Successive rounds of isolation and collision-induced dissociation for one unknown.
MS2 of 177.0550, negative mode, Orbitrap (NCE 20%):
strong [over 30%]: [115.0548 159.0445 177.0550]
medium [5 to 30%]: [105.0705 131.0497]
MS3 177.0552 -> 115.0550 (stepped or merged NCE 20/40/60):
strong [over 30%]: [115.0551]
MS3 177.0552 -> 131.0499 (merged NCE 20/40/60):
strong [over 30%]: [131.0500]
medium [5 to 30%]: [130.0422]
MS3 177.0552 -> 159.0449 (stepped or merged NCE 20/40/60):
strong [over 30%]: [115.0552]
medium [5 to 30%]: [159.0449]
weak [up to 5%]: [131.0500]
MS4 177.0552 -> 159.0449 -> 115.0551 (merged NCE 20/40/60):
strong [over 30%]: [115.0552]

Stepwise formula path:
C10H9O3- -(CH2O3)-> C9H7-
C10H9O3- -(CH2O2)-> C9H7O-
C10H9O3- -(H2O)-> C10H7O2- -(CO2)-> C9H7-
adduct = [M-H]-
formula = C10H10O3
smiles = O=C(O)C1(O)Cc2ccccc2C1
